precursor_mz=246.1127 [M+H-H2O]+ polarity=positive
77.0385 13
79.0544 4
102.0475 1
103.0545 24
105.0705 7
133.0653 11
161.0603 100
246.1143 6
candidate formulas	C14H17NO4 (+0.9 ppm), C11H18FNO5 (-3.5 ppm), C7H14F5N5 (-3.6 ppm), C15H13N5 (-4.2 ppm), C5H16F3N7S (+7.6 ppm); 14 CHNOPSFCl formulas within 10 ppm
formula	C14H17NO4
fragments	161.0603 C10H9O2+; 103.0545 C8H7+; 77.0385 C6H5+
diagnostic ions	77.0385 = phenyl
smiles	CC(CNC(=O)c1ccc2c(c1)CCOC2)C(=O)O
instrument	Bruker timsTOF Pro 2
collision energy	20/40/60 eV combined
ccs	157.4
